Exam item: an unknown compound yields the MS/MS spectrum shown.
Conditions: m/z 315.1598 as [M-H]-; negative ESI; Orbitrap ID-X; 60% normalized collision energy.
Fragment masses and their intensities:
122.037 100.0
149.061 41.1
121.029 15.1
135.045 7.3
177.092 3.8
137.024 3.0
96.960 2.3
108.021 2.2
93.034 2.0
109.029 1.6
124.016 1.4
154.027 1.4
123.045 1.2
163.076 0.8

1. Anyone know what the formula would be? C19H24O4
2. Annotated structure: COc1cc(CC(C)C(C)Cc2ccc(O)c(O)c2)ccc1O
